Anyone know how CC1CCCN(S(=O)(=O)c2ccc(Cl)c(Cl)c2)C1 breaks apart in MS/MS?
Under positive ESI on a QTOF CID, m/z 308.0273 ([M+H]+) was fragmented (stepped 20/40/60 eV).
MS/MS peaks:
abundant: m/z 84.081, 98.097, 99.104, 308.028
less abundant: m/z 70.066, 144.961, 237.949
CCS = 163.3
